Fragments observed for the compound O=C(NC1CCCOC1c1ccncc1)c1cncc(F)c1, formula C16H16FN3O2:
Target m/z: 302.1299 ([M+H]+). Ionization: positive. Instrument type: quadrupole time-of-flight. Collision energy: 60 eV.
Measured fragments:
mz = { 79.0419, 80.0499, 106.0658, 134.0606, 162.0927 };
int = { 3, 6, 25, 100, 3 };
ion = ["C5H5N+", "C5H6N+", "", "", ""]
CCS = 172.5
